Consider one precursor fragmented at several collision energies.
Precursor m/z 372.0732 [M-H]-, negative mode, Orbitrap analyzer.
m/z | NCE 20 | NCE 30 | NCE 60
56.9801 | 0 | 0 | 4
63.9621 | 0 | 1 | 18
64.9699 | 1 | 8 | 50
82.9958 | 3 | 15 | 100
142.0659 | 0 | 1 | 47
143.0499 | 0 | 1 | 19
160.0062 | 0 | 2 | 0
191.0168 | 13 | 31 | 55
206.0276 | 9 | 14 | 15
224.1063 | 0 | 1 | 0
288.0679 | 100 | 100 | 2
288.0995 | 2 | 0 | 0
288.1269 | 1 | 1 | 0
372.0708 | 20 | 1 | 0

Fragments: 206.0276 C10H8NO2S-, 191.0168 C10H7O2S-, 82.9958 C4H3S-, 64.9699 HO2S-, 63.9621 O2S-
Formula: C19H19NO3S2
Smiles: c1cc(S(=O)(=O)NCC(O)(c2cccs2)C2CC2)c2ccccc2c1
